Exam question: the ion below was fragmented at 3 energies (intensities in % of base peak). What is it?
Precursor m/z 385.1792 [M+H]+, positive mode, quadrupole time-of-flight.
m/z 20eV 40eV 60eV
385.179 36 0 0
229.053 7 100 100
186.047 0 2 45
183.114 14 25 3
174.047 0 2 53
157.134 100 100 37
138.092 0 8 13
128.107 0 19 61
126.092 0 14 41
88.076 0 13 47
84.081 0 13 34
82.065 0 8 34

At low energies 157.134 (C8H17N2O+) dominates the spectrum; 229.053 (C11H6FN4O+) does so at high energies.
FRAGMENTS: 229.053 C11H6FN4O+; 186.047 C10H5FN3+; 183.114 C9H15N2O2+; 174.047 C9H5FN3+; 157.134 C8H17N2O+; 138.092 C8H12NO+; 128.107 C7H14NO+; 126.092 C7H12NO+
FORMULA: C19H21FN6O2
SMILES: CN1CCOC2CCN(C(=O)Nc3ccn(-c4cccc(F)c4C#N)n3)CC21
